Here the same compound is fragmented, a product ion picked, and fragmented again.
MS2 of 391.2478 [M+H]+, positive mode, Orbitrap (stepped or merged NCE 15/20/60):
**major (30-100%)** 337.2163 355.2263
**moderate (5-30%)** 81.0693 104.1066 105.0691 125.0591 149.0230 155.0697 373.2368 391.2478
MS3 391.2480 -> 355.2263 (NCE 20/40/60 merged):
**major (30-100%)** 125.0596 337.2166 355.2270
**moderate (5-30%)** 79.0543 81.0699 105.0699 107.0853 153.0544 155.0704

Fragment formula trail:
C23H35O5+ -(H4O2)-> C23H31O3+
{"formula": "C23H34O5", "class": "Steroids and steroid derivatives", "name": "Periplogenin", "smiles": "CC12CCC(O)CC1(O)CCC1C2CCC2(C)C(C3=CC(=O)OC3)CCC12O"}
